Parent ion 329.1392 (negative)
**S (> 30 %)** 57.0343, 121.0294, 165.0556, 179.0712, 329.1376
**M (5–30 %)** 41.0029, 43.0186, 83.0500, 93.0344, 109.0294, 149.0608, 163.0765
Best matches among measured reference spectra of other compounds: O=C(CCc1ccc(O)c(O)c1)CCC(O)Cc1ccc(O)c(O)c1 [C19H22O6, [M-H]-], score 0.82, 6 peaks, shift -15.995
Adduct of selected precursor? [M-H]-
Possible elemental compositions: C19H22O5 (-0.7 ppm), C11H24ClFN4O4 (-1.6 ppm), C12H22N6O3S (-2.8 ppm); 27 CHNOPSFCl formulas within 5 ppm
Which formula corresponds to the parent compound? C19H22O5
Q: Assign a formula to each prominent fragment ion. 179.0712 C10H11O3-; 165.0556 C9H9O3-; 121.0294 C7H5O2-
Compound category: Phenylpropanoids and polyketides > Diarylheptanoids > Linear diarylheptanoids
Biosynthetic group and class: Shikimates and Phenylpropanoids / Diarylheptanoids / Linear diarylheptanoids
Name: (5S)-7-(3,4-dihydroxyphenyl)-5-hydroxy-1-(4-hydroxyphenyl)heptan-3-one
Q: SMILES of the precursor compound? c1(O)ccc(CCC(O)CC(=O)CCc2ccc(O)cc2)cc1O
Where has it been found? Curcuma kwangsiensis, Alnus japonica
Instrument: Orbitrap ID-X
Collision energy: NCE 20/30/60 merged
